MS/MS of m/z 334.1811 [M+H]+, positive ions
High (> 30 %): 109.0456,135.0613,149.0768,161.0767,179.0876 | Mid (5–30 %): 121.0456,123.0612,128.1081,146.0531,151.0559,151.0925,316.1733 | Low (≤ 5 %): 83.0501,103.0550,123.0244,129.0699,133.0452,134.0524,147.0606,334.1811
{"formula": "C19H24FNO3", "fragments": "316.1733 C19H23FNO2+; 179.0876 C11H12FO+; 161.0767 C11H10F+; 149.0768 C10H10F+; 146.0531 C10H7F+; 135.0613 C9H8F+; 123.0612 C8H8F+; 109.0456 C7H6F+", "rdbe": "8", "smiles": "O=C(N1CCC2(CCOC2)C1)C1(c2cccc(F)c2)CCOCC1", "instrument": "Bruker timsTOF Pro 2", "collision_energy": "40 eV", "ccs": "173.0"}
